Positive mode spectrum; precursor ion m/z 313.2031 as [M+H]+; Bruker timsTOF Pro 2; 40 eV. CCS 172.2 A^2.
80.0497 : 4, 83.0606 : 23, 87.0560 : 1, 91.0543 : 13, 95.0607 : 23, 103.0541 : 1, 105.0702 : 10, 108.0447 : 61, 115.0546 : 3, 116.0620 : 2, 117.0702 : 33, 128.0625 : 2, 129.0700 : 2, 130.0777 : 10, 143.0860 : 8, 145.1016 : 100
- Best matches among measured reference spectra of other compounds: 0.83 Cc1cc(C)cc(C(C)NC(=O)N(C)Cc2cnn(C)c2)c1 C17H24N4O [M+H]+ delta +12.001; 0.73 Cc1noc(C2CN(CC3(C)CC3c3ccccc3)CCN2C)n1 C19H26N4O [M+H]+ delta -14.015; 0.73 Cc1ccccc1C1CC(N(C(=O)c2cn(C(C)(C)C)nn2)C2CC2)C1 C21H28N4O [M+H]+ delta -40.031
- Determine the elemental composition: C18H24N4O
- Major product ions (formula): 145.1016 C11H13+, 117.0702 C9H9+, 108.0447 C6H6NO+, 95.0607 C5H7N2+, 83.0606 C4H7N2+
- Functional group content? urea; benzene ring; pyrazole
- Identified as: 3-methyl-3-[(1-methyl-1H-pyrazol-4-yl)methyl]-1-{6,7,8,9-tetrahydro-5H-benzo[7]annulen-5-yl}urea
- Give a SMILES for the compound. CN(Cc1cnn(C)c1)C(=O)NC1CCCCc2ccccc21
